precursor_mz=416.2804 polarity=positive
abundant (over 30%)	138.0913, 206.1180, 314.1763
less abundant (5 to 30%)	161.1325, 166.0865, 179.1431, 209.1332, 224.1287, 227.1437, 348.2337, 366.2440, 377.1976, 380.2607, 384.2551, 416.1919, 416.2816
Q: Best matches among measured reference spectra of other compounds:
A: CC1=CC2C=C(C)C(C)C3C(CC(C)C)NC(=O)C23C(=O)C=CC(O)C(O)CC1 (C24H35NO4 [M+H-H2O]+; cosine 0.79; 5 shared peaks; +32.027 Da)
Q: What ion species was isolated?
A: [M+H-H2O]+
Q: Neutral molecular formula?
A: C25H39NO5
Q: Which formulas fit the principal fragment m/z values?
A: 384.2551 C24H34NO3+, 366.2440 C24H32NO2+, 314.1763 C19H24NO3+
Q: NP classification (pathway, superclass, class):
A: Alkaloids / Pseudoalkaloids
Q: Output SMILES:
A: O(C)C1CC(=O)C23C(=O)NC(CC(C)C)C2C(C)C(C)=CC3C=C(C)CCC(O)C1O
Q: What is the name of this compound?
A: Flavichalasine F
Q: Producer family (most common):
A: Trichocomaceae
Q: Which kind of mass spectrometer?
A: Orbitrap ID-X
Q: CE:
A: NCE 20%
